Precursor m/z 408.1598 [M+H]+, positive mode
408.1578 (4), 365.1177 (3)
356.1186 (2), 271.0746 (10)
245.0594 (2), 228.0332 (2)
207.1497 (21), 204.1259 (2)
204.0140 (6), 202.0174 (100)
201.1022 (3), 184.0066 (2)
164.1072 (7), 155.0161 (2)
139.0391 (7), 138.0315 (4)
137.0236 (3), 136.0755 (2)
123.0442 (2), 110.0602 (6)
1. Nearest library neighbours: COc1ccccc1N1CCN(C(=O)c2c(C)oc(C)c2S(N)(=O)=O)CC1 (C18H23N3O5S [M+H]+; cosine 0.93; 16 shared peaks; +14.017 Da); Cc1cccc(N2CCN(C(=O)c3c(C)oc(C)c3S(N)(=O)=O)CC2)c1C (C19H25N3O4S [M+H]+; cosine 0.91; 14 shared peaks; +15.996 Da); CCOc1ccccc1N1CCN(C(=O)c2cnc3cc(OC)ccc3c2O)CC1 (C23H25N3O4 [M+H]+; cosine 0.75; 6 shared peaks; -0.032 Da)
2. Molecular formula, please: C19H25N3O5S
3. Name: 4-[4-(2-ethoxyphenyl)piperazine-1-carbonyl]-2,5-dimethylfuran-3-sulfonamide
4. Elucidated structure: CCOc1ccccc1N1CCN(C(=O)c2c(C)oc(C)c2S(N)(=O)=O)CC1
5. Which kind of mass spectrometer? Bruker timsTOF Pro 2
6. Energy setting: 40 eV
7. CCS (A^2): 195.1
